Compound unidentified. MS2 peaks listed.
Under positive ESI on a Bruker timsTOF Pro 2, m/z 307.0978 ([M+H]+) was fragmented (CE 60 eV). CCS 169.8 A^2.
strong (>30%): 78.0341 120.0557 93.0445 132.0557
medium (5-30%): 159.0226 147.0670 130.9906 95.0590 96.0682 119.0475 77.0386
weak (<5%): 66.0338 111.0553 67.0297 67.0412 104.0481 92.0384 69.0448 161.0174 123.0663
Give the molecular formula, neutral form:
C12H14N6O2S
Elucidated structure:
CCn1cc(S(=O)(=O)NCc2nnc3ccccn23)cn1
